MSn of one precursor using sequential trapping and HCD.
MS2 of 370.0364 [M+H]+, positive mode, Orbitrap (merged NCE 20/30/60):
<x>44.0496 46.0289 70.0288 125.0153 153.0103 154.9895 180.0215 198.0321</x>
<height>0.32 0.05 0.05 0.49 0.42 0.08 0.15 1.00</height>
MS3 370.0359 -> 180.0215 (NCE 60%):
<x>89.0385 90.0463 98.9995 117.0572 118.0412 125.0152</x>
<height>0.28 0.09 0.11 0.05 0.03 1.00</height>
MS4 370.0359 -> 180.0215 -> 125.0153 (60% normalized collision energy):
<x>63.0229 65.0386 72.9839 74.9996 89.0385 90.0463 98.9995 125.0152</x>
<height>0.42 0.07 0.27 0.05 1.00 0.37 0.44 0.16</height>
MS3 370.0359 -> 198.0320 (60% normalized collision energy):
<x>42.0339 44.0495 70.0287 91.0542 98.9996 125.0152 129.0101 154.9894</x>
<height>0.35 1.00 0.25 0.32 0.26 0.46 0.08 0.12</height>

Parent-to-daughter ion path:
C15H14Cl2N3O4+ -(C6H7ClN2O3)-> C9H7ClNO+ -(C2HNO)-> C7H6Cl+
C15H14Cl2N3O4+ -(C6H5ClN2O2)-> C9H9ClNO2+
FORMULA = C15H13Cl2N3O4
SMILES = c1c([N+](=O)[O-])ccc(NC(=O)c2cc(Cl)ccc2OCCN)c1Cl
